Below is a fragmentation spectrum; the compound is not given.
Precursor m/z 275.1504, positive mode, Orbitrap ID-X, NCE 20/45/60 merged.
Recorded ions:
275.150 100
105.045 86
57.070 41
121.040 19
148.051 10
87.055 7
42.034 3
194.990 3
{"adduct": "[M+H]+", "formula": "C14H18N4O2", "smiles": "O=C(NC(C)c1nc(-c2ccncc2)no1)C(C)(C)C"}
